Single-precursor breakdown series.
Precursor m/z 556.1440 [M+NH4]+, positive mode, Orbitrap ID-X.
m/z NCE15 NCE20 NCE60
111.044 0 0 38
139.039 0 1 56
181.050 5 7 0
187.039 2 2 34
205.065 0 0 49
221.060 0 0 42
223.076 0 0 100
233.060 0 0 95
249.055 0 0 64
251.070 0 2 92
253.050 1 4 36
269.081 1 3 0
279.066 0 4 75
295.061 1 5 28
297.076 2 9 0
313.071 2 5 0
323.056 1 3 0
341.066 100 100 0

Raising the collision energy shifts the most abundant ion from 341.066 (C18H13O7+) to 223.076 (C15H11O2+).
{"fragments": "341.066 C18H13O7+; 295.061 C17H11O5+; 279.066 C17H11O4+; 253.050 C15H9O4+; 251.070 C16H11O3+; 249.055 C16H9O3+; 233.060 C16H9O2+; 223.076 C15H11O2+", "formula": "C27H22O12", "smiles": "O=C(C=Cc1ccc(O)c2c1C(C(=O)O)C(c1ccc(O)c(O)c1)O2)OC(Cc1ccc(O)c(O)c1)C(=O)O", "name": "Lithospermic acid", "main_family": "Lamiaceae"}
